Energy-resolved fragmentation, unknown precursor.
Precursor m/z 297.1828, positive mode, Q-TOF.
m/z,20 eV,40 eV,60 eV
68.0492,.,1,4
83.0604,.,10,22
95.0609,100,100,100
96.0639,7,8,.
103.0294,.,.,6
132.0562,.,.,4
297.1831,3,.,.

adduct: [M+H]+
fragments: 95.0609 C5H7N2+, 83.0604 C4H7N2+
formula: C16H20N6
smiles: n1cc(C#N)ccc1N1CCC(NCc2cncn2C)CC1
